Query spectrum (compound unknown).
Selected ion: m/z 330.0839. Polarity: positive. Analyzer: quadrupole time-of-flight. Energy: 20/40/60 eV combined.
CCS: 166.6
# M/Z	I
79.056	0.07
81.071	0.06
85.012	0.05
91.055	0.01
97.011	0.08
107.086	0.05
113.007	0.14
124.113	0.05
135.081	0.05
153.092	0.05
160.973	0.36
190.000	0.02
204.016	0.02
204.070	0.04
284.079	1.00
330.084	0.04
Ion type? [M+H]+. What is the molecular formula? C14H19NO4S2. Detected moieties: carboxylic acid; sulfonamide; pyrrolidine; thiophene. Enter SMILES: Cc1csc(S(=O)(=O)N2C(C(=O)O)CC3CCCCC32)c1.
